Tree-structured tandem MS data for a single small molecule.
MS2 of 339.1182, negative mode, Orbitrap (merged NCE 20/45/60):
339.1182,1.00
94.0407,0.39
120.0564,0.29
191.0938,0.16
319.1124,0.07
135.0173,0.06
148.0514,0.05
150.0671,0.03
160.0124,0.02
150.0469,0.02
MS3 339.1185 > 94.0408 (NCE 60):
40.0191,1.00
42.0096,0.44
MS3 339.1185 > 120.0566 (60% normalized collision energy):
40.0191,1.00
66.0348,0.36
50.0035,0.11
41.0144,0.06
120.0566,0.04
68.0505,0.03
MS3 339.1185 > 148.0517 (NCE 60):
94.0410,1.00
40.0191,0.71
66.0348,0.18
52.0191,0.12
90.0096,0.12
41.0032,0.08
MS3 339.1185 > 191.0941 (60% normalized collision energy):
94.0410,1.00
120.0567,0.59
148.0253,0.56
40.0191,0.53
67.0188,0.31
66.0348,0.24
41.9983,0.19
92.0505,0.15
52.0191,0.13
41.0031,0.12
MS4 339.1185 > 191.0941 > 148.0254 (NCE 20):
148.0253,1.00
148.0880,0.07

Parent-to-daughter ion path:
C14H14F3N6O- -(C10H10F3N3O)-> C4H4N3-
C14H14F3N6O- -(C8H8F3N3O)-> C6H6N3-
C14H14F3N6O- -(C7H8F3N3)-> C7H6N3O-
C14H14F3N6O- -(C5H3F3N2)-> C9H11N4O-
What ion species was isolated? [M-H]-. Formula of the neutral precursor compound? C14H15F3N6O. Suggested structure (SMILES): O=C(C1CCc2n[nH]nc2C1)N1CCn2c(cnc2C(F)(F)F)C1.
